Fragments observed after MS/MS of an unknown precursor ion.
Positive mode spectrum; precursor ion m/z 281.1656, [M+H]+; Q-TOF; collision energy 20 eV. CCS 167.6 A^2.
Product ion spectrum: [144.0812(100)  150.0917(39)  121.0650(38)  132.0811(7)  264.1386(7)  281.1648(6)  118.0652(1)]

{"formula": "C18H20N2O", "groups": "methoxy; secondary amine; benzene ring; indole", "smiles": "COc1cccc(CNCCc2c[nH]c3ccccc23)c1"}
